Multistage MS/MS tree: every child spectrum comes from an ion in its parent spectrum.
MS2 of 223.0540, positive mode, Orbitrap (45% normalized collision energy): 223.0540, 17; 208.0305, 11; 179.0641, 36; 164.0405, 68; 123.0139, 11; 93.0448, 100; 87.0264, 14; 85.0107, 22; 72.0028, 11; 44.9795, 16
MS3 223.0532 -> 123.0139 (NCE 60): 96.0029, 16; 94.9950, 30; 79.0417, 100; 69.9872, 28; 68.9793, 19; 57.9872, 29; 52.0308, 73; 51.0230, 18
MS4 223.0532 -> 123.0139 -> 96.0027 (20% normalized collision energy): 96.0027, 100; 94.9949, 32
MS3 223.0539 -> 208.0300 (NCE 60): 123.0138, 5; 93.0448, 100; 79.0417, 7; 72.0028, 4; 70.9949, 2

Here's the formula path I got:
C10H11N2O2S+ -(C4H6NO2)-> C6H5NS+ -(CHN)-> C5H4S+
C10H11N2O2S+ -(CH3)-> C9H8N2O2S+
1. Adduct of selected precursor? [M+H]+
2. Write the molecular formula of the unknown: C10H10N2O2S
3. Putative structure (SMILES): CCc1nc(-n2cccc2)sc1C(=O)O
4. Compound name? 4-ethyl-2-(1H-pyrrol-1-yl)-1,3-thiazole-5-carboxylic acid
